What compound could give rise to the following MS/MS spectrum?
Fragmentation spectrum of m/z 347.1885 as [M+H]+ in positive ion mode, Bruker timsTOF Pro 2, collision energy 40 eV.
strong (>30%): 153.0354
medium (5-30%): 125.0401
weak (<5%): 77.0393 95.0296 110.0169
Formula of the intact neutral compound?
C18H23FN4O2
Connectivity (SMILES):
COc1cc(C(=O)N2CCC(c3nncn3C(C)C)CC2)ccc1F
